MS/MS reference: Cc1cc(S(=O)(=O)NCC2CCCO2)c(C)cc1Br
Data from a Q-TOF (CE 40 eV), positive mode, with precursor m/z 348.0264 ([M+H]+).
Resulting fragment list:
246.943   0.05 (C8H8BrO2S+), 210.987   0.07, 182.981   1.00 (C8H8Br+), 104.063   0.45 (C8H8+), 103.055   0.15 (C8H7+), 85.065   0.04 (C5H9O+), 84.081   0.09 (C5H10N+), 78.047   0.04, 77.039   0.03 (C6H5+)
